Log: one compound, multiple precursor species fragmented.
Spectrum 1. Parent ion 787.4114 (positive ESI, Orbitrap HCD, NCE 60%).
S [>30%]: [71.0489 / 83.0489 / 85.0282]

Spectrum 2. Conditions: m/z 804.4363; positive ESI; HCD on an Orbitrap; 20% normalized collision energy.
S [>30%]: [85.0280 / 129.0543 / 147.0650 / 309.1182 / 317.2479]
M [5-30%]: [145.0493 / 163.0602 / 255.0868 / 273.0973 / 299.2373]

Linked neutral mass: 786.4041 from 787.4114 as [M+H]+; 786.4025 from 804.4363 as [M+NH4]+
1. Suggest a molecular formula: C39H62O16
2. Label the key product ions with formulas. from the [M+H]+ precursor, 85.0282 C4H5O2+; 83.0489 C5H7O+; 71.0489 C4H7O+
3. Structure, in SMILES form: CC(=O)C1=CCC2C3CCC4CC(OC5OC(CO)C(OC6OC(C)C(O)C(O)C6O)C(O)C5OC5OC(CO)C(O)C(O)C5O)CCC4(C)C3CCC12C
